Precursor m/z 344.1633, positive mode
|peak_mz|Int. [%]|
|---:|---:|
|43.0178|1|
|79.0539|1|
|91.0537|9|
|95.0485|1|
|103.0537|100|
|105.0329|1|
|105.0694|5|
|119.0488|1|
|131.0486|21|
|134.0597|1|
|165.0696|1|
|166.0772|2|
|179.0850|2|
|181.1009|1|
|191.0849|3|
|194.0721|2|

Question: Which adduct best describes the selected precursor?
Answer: [M+H]+
Question: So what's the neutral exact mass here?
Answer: 343.1572
Question: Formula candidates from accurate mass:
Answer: C13H27F2N3OS2 (-1.0 ppm), C17H26ClNO4 (+2.9 ppm), C23H21NO2 (-3.5 ppm); 26 CHNOPSFCl formulas within 5 ppm
Question: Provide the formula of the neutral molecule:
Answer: C23H21NO2
Question: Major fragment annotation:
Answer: 131.0486 C9H7O+, 103.0537 C8H7+, 91.0537 C7H7+
Question: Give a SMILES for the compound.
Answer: C(Cc1ccccc1)c1ccccc1C(=O)Nc1cccc(C(C)=O)c1
Question: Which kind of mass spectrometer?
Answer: Orbitrap ID-X
Question: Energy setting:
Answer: 60% (normalized)
